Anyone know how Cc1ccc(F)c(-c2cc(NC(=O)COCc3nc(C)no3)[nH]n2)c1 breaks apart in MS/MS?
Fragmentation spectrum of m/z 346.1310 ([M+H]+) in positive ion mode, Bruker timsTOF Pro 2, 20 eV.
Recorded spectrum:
346.1316/100 (C16H17FN5O3+);
127.0507/70 (C5H7N2O2+);
155.0455/41 (C6H7N2O3+);
192.0937/25 (C10H11FN3+);
204.0937/24 (C11H11FN3+);
232.0886/16 (C12H11FN3O+);
97.0401/5 (C4H5N2O+);
328.1212/5 (C16H15FN5O2+)
Ion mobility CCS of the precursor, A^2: 181.1
